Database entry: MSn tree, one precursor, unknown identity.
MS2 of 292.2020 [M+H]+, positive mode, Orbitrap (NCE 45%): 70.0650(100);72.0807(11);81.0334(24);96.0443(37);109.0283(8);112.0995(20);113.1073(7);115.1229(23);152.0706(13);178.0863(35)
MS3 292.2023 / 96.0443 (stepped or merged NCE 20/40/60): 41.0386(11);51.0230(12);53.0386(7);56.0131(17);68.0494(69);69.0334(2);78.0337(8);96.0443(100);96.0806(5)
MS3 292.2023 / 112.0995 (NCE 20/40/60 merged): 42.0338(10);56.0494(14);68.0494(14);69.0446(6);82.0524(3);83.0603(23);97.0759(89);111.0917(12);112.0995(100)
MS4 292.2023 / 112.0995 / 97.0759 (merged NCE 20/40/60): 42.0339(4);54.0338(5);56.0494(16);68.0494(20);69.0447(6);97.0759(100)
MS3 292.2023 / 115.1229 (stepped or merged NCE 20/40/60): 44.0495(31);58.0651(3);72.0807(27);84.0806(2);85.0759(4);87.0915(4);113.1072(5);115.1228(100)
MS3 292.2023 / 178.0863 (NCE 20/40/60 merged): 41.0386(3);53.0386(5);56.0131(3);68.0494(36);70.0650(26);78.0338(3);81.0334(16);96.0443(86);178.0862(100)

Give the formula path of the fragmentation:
C16H26N3O2+, minus C11H20N2O gives C5H6NO+
C16H26N3O2+, minus C10H14NO2 gives C6H12N2+, minus CH3 gives C5H9N2+
C16H26N3O2+, minus C10H11NO2 gives C6H15N2+
C16H26N3O2+, minus C6H14N2 gives C10H12NO2+
- What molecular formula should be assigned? C16H25N3O2
- Any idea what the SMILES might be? CCN1CCN(C2CCN(C(=O)Cc3ccco3)C2)CC1
